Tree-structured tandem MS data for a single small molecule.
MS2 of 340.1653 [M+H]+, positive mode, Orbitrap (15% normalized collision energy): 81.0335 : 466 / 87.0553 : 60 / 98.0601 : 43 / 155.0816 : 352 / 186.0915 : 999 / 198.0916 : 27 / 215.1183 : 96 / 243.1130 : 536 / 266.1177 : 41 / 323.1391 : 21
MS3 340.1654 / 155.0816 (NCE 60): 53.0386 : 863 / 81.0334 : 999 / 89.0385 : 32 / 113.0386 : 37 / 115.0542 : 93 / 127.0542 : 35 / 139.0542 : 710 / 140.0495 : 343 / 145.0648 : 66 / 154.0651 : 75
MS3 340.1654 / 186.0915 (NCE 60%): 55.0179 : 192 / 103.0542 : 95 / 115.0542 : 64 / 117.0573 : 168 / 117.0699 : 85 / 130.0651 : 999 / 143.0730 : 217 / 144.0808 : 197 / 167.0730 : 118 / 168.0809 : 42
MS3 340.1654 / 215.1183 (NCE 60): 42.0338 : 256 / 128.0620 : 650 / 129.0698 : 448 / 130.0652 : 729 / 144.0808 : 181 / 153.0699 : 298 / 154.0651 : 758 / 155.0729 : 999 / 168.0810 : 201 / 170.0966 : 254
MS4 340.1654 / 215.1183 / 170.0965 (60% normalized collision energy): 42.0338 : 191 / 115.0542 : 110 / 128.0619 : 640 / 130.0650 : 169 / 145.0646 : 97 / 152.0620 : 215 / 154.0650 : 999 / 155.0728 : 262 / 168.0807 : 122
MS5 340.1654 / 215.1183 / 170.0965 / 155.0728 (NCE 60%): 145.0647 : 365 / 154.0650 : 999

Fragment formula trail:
C19H22N3O3+, minus C12H11NO gives C7H11N2O2+
C19H22N3O3+, minus C7H10N2O2 gives C12H12NO+
C19H22N3O3+, minus C6H7NO2 gives C13H15N2O+, minus CH3NO gives C12H12N+, minus CH3 gives C11H9N+
FORMULA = C19H21N3O3
SMILES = N(Cc1ccco1)C(=O)CNC(=O)CCCc1c[nH]c2ccccc12
